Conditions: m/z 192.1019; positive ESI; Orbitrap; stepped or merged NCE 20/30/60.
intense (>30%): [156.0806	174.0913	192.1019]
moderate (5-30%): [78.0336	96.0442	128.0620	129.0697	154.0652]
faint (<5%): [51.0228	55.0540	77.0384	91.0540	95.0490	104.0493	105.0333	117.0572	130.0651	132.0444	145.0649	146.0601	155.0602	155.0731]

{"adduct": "[M+H]+", "neutral_mass": "191.0946", "precursor_ion": "C11H14NO2+", "fragments": "174.0913 C11H12NO+, 156.0806 C11H10N+, 128.0620 C10H8+", "neutral_losses": "H2O (water) to 174.0913, H4O2 (two waters) to 156.0806", "formula": "C11H13NO2", "rdbe": "6", "groups": "carboxylic acid, aniline nitrogen, benzene ring, pyrrolidine", "smiles": "O=C(O)c1ccccc1N1CCCC1"}
